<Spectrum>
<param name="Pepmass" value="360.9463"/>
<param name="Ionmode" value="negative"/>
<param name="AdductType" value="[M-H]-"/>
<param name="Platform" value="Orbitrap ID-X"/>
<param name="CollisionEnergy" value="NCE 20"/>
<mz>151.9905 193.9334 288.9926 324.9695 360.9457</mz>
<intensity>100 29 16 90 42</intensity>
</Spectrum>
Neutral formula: C14H10Cl4N2O. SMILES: CC(=NNc1c(Cl)cc(Cl)cc1Cl)c1cc(Cl)ccc1O. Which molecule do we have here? Mitochondrial Fusion Promoter M1.
